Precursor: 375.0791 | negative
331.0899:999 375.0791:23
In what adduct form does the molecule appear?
[M-H]-
Neutral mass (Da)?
376.0860
Give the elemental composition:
C15H21ClN2O5S
State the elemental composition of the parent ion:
C15H20ClN2O5S-
Which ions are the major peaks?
331.0899 C14H20ClN2O3S-
Which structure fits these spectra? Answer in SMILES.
COC1CC(CN(C)S(=O)(=O)c2ccc(C(=O)O)c(Cl)c2)N(C)C1
Instrument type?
Bruker timsTOF Pro 2
Which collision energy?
20 eV
CCS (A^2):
184.9
